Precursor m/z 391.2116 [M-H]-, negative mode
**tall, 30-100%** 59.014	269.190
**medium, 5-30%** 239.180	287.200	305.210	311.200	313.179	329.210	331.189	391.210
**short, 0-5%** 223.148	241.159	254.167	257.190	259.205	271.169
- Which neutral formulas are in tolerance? C17H32F4O5 (+0.7 ppm), C20H34F2O3S (-2.0 ppm), C22H32O6 (-2.6 ppm), C20H31F3O4 (+3.7 ppm), C26H32OS (+3.8 ppm); 27 CHNOPSFCl formulas within 5 ppm
- Proposed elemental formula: C22H32O6
- Precursor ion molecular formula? C22H31O6-
- From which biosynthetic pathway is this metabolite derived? Terpenoids > Diterpenoids > Labdane diterpenoids
- Structure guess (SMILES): C(=O)C1=CC(O)C2C(C)(C)CCCC2(C)C1CCC(=CC(=O)O)COC(C)=O
- Where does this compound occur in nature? Acritopappus confertus
- Which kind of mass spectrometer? Orbitrap ID-X, MSn scans merged into one pseudo-MS2
- CE: stepped or merged NCE 20/30/40/60
